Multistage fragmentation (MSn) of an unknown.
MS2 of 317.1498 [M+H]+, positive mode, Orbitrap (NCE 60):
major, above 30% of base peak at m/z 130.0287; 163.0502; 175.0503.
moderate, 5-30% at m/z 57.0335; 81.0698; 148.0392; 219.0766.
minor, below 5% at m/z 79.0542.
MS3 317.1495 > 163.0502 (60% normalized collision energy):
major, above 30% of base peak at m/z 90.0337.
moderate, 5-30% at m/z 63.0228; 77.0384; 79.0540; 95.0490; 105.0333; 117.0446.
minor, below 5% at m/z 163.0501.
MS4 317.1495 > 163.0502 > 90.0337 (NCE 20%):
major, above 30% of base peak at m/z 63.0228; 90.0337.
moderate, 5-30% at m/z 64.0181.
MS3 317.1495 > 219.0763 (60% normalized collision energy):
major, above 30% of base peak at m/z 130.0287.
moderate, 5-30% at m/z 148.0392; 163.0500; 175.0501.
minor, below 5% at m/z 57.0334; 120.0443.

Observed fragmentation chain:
C17H21N2O4+ -(C9H14O2)-> C8H7N2O2+
C17H21N2O4+ -(C6H10O)-> C11H11N2O3+
FORMULA: C17H20N2O4
SMILES: O=c1[nH]n(CC2COC3(CCCCC3)O2)c(=O)c2ccccc12
